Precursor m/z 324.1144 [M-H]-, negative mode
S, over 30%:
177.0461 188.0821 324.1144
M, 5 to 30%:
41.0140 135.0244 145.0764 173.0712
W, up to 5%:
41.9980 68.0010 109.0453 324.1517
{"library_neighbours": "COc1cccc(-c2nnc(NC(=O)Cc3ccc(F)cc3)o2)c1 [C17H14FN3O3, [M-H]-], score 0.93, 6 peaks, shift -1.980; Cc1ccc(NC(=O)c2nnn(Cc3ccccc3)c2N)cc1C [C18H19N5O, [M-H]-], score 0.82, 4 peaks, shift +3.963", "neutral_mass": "325.1227", "formula": "C18H16FN3O2", "fragments": "188.0821 C10H10N3O-, 173.0712 C10H9N2O-, 145.0764 C9H9N2-, 41.0140 CHN2-", "smiles": "Cc1ccc(C)c(-c2nnc(NC(=O)Cc3ccc(F)cc3)o2)c1", "instrument": "Orbitrap ID-X", "collision_energy": "stepped or merged NCE 20/30/60"}
